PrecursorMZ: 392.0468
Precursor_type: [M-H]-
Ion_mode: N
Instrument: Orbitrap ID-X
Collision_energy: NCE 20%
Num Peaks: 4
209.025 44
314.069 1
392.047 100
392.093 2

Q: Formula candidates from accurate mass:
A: C11H17F2NO10S (-0.1 ppm), C17H16ClN3O4S (-2.4 ppm), C10H18ClF5NO5P (+2.4 ppm); 95 CHNOPSFCl formulas within 5 ppm
Q: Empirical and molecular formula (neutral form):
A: C17H16ClN3O4S
Q: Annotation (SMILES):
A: Cc1cc(Cl)ccc1OCc1nc(-c2ccc(NS(C)(=O)=O)cc2)no1
Q: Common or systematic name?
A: N-(4-{5-[(4-chloro-2-methylphenoxy)methyl]-1,2,4-oxadiazol-3-yl}phenyl)methanesulfonamide
